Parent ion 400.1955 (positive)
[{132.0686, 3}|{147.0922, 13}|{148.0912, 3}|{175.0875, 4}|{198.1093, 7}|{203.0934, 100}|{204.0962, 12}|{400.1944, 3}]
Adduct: [M+H]+
Candidate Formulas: C21H23F2N5O (+2.9 ppm), C15H26ClN9O2 (-3.9 ppm), C17H30N5O2PS (+6.1 ppm); 78 CHNOPSFCl formulas within 10 ppm
Formula: C21H23F2N5O
Fragments: 203.0934 C10H11N4O+; 198.1093 C11H14F2N+
Smiles: [nH]1nc(-c2c(C)nn(C)c2C)cc1C(=O)N1CCCC1Cc1cc(F)ccc1F
Instrument: Bruker timsTOF Pro 2
Collision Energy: 40 eV
Ccs: 200.2
